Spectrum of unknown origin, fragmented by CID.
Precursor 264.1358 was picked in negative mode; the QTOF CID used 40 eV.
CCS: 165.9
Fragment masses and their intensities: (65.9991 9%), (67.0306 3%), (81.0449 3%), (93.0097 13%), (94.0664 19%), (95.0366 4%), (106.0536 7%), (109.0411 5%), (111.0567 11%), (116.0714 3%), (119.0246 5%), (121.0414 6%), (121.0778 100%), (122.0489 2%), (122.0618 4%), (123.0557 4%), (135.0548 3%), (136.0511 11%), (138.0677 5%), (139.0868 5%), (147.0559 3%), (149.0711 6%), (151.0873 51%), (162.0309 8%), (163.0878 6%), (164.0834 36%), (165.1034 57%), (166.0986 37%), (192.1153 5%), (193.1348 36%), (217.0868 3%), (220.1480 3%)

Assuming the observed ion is [M-H]-, M is 264.1358 + 1.0073 = 265.1431 Da.
For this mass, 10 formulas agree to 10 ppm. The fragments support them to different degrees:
C13H19N3O3 +1.6 ppm, 99%
C11H24NO4P -4.6 ppm, 79%
C12H24ClNO3 -5.3 ppm, 64%
C7H20N7O2P +5.5 ppm, 93%
C11H16FN7 -7.7 ppm, 86%
Chosen: C13H19N3O3. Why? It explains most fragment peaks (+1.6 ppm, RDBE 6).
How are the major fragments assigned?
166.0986 C8H12N3O-, loss of C5H6O2
165.1034 C9H13N2O-, loss of C4H5NO2
164.0834 C8H10N3O-, loss of C5H8O2
151.0873 C8H11N2O-, loss of C5H7NO2
136.0511 C6H6N3O-, loss of C7H12O2
121.0778 C7H9N2-, loss of C6H9NO3
111.0567 C5H7N2O-, loss of C8H11NO2
93.0097 C4HN2O-, loss of C9H17NO2
65.9991 C3NO-, loss of C10H18N2O2
This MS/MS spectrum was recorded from CCN(C(=O)c1cnn(CC2CC2)c1)C(C)C(=O)O, which has the formula C13H19N3O3.
Any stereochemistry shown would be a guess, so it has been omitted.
